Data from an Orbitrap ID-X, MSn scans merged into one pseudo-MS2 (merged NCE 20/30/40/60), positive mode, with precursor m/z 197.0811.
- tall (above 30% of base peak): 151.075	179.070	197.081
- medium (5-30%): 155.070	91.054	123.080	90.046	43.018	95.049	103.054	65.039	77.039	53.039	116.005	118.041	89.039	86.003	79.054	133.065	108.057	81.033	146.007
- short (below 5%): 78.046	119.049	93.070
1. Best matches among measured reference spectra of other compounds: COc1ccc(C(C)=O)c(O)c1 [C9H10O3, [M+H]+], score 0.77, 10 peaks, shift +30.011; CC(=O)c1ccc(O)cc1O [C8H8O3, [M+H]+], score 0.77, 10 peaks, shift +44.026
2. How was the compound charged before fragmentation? [M+H]+
3. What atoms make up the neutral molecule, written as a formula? C10H12O4
4. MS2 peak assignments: 179.070 C10H11O3+, 155.070 C8H11O3+, 151.075 C9H11O2+
5. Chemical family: Organooxygen compounds / Carbonyl compounds
6. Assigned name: Xanthoxylin
7. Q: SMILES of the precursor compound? C(C)(=O)c1c(O)cc(OC)cc1OC
8. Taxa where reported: Croton nepetifolius, Sebastiania schottiana, Zanthoxylum piasezkii and others
